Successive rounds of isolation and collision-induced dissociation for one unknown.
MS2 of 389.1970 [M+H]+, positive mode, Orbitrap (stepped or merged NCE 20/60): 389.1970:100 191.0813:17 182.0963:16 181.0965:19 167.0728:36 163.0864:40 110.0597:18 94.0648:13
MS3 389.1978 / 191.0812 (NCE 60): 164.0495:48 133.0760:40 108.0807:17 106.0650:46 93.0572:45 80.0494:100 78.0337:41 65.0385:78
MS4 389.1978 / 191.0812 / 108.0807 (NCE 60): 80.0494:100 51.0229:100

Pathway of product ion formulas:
C23H25N4O2+, minus C13H14N2 gives C10H11N2O2+, minus C3HNO2 gives C7H10N+
Formula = C23H24N4O2
Smiles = Cc1ccc(Cc2ccccn2)cc1NC(=O)c1cncc(N2CCOCC2)c1
